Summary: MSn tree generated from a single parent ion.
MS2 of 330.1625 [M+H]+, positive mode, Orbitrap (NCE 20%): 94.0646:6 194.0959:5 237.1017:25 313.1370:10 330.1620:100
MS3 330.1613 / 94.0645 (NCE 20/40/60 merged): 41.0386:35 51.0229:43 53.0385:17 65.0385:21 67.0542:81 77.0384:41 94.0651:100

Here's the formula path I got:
C18H24N3OS+, minus C12H16N2OS gives C6H8N+
{"formula": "C18H23N3OS", "smiles": "CCCc1sc(N2CCCC(C(N)=O)C2)nc1-c1ccccc1"}
